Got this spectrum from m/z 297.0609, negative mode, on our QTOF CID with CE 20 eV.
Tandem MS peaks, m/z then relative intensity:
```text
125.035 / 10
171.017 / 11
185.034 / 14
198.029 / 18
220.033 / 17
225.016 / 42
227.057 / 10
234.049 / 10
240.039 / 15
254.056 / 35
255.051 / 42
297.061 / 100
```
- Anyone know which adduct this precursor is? [M-H]-
- What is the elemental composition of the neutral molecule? C12H9F3N4O2
- Name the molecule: 6-(4-methyl-3,5-dioxopiperazin-1-yl)-3-(trifluoromethyl)pyridine-2-carbonitrile
- Canonical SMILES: CN1C(=O)CN(c2ccc(C(F)(F)F)c(C#N)n2)CC1=O
